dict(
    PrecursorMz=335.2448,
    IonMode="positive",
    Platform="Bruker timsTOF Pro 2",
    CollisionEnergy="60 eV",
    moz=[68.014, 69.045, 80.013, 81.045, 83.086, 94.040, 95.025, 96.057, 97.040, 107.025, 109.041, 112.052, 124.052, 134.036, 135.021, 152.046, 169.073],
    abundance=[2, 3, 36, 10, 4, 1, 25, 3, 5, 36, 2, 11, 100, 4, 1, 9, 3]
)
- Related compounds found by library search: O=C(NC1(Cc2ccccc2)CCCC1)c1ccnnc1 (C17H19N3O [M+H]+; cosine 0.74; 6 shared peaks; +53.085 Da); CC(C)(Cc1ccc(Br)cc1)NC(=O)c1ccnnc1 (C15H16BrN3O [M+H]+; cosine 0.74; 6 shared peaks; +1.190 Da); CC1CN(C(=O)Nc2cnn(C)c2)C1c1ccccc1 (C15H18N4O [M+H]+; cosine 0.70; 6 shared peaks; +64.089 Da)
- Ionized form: [M+H]+
- Possible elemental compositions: C18H30N4O2 (+1.9 ppm), C13H31ClN8 (+4.5 ppm), C15H34N4O2S (-8.1 ppm), C16H29F3N4 (+9.3 ppm), C14H26N10 (+10.0 ppm); 13 CHNOPSFCl formulas within 10 ppm
- What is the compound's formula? C18H30N4O2
- Predicted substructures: amide, pyrazole
- Structure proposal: CC(NC(=O)c1cnn(CC(=O)NC2CCCCC2)c1)C(C)(C)C
